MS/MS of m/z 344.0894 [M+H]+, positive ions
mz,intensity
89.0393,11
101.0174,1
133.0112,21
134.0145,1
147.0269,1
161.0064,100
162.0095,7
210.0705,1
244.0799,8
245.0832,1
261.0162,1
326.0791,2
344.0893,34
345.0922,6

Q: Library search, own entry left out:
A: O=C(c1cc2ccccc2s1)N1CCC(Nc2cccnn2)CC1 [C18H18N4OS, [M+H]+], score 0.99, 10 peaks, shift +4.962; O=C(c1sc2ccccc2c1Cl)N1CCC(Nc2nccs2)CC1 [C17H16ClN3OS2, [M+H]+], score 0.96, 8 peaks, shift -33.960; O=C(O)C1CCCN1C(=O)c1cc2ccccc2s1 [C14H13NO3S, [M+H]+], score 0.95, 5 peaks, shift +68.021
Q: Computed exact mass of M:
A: 343.0813
Q: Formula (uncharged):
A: C17H17N3OS2
Q: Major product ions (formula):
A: 244.0799 C14H14NOS+, 161.0064 C9H5OS+, 133.0112 C8H5S+
Q: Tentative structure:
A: s1ccnc1NC1CCN(C(=O)c2cc3ccccc3s2)CC1
Q: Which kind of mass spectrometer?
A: Bruker timsTOF Pro 2
Q: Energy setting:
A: 20/40/60 eV combined
Q: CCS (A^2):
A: 178.1
